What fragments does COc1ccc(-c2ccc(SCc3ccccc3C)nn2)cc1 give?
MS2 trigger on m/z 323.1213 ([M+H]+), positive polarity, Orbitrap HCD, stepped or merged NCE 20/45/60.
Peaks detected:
strong, above 30% of base peak: 105.0695 [C8H9+], 219.0586 [C11H11N2OS+], 323.1207 [C19H19N2OS+]
medium, 5-30%: 79.0539 [C6H7+], 218.0508 [C11H10N2OS+]
weak, below 5%: 95.0488 [C6H7O+], 103.0539 [C8H7+], 185.0708 [C11H9N2O+], 187.0863 [C11H11N2O+], 191.0397, 204.0351 [C10H8N2OS+]
